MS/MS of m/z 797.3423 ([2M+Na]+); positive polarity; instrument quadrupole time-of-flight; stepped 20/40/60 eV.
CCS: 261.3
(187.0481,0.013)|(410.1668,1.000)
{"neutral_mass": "387.1770", "formula": "C18H24F3N3O3", "smiles": "COc1cccc(CNC(=O)N2CCC(C(F)(F)F)C3(CCOCC3)C2)n1"}
